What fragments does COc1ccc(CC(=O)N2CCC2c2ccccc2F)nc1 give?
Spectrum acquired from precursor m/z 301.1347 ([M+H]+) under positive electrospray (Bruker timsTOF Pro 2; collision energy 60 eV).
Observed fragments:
Intense (> 30 %): [91.042, 123.068]
Moderate (5–30 %): [80.050, 90.034, 109.045, 118.029, 150.055]
Faint (≤ 5 %): [94.065, 108.045, 135.032]
Collision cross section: 169.9
